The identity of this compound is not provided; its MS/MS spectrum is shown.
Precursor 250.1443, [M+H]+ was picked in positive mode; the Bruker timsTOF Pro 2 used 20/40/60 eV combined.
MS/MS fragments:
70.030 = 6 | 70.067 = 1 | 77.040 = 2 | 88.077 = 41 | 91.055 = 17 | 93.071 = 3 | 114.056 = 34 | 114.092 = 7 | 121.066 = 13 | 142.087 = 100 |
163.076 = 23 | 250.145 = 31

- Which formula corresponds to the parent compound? C14H19NO3
- Structure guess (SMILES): Cc1ccc(OCCC(=O)N2CCOCC2)cc1
